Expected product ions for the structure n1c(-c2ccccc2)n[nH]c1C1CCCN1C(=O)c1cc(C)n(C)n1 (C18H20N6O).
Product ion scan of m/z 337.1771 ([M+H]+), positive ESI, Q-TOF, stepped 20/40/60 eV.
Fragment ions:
strong (>30%): 123.056 [C6H7N2O+] 337.178 [C18H21N6O+]
medium (5-30%): 192.114 [C10H14N3O+] 198.103 [C12H12N3+]
